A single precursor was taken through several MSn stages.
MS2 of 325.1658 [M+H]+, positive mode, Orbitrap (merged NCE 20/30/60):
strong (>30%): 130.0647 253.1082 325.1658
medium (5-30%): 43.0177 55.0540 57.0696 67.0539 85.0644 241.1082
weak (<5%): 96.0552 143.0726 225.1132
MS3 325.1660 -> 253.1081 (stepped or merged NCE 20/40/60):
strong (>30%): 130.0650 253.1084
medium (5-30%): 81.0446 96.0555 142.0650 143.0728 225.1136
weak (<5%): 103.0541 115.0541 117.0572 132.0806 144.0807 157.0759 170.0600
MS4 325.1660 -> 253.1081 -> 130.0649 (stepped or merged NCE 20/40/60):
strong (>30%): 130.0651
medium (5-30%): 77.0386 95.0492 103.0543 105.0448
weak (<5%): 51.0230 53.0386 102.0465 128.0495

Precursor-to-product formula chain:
C18H21N4O2+ -(C4H8O)-> C14H13N4O+ -(C5H5N3O)-> C9H8N+
What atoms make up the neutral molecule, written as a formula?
C18H20N4O2
Identify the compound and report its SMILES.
O=C(Cn1ccc2ccccc21)Nc1cnn(C2CCOCC2)c1
